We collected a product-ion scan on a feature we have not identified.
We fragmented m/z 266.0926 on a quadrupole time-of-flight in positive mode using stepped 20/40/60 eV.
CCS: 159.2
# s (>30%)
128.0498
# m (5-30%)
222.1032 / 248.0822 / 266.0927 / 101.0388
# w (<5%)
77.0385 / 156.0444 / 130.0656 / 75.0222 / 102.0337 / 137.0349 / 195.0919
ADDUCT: [M+H]+
NEUTRAL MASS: 265.0851
FORMULA: C15H11N3O2
RDBE: 12
SMILES: O=C(Nc1cnccc1O)c1nccc2ccccc12
